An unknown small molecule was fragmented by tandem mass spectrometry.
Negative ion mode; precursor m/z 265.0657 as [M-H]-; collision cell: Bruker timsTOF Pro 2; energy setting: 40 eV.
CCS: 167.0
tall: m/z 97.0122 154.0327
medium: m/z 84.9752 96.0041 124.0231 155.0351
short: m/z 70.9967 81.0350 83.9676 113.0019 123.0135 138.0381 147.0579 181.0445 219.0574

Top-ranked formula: C12H14N2O3S. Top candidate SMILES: O=C(O)CN(C(=O)c1csc(C2CC2)n1)C1CC1. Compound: 2-[N-cyclopropyl-1-(2-cyclopropyl-1,3-thiazol-4-yl)formamido]acetic acid.
